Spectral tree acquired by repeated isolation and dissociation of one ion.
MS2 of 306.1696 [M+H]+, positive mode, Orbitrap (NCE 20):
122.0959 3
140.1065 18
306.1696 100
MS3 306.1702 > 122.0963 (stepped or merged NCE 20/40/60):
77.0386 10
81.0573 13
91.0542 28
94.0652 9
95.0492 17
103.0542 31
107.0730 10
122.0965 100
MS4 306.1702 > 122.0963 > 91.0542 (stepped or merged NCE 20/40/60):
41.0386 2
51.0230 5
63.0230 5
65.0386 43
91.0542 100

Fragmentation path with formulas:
C17H24NO4+ -(C9H12O4)-> C8H12N+ -(CH5N)-> C7H7+
{"formula": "C17H23NO4", "np_class": "Alkaloids; Ornithine alkaloids; Tropane alkaloids", "smiles": "C(CO)(C(=O)OC1CC2CC(O)C(C1)N2C)c1ccccc1", "name": "anisodamine"}
